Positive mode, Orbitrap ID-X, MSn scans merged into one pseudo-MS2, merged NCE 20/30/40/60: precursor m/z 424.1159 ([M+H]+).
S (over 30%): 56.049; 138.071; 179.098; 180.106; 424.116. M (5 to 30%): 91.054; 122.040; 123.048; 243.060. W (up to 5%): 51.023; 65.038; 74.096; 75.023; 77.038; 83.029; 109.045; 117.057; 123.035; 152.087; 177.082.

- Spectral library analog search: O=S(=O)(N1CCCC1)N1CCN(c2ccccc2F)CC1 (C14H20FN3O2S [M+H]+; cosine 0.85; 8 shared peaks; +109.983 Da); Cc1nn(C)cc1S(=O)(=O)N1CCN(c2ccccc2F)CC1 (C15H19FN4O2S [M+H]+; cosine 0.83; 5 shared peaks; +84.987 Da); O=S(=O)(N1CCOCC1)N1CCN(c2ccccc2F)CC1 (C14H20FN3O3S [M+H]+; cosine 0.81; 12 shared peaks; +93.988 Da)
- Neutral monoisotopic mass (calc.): 423.1087
- Anyone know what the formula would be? C19H22FN3O3S2
- Which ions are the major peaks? 243.060 C10H12FN2O2S+, 179.098 C10H12FN2+, 177.082 C10H10FN2+, 152.087 C9H11FN+, 138.071 C8H9FN+, 122.040 C7H5FN+, 74.096 C4H12N+, 56.049 C3H6N+
- Notable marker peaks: 77.038 = phenyl
- Tentative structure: CC(=O)N1CCc2sc(S(=O)(=O)N3CCN(c4ccccc4F)CC3)cc2C1
- Identity: 1-(2-{[4-(2-FLUOROPHENYL)PIPERAZIN-1-YL]SULFONYL}-4H,5H,6H,7H-THIENO[3,2-C]PYRIDIN-5-YL)ETHAN-1-ONE
